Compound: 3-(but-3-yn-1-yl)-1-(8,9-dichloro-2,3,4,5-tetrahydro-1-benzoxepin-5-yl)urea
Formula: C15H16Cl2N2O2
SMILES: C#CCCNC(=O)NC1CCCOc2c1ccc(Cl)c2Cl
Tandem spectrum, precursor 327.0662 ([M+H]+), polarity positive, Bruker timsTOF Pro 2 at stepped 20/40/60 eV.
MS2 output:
113.0712:44[C5H9N2O+] 115.0546:22 116.0619:15 117.0698:11 127.0545:17 144.0571:15 145.0653:100[C10H9O+] 151.0315:12[C9H8Cl+] 158.9769:25[C7H5Cl2+] 174.9716:13[C7H5Cl2O+] 179.0263:24[C10H8ClO+] 180.0342:68 181.0309:16 215.0031:96[C10H9Cl2O+] 232.0293:8[C10H12Cl2NO+]
CCS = 172.1
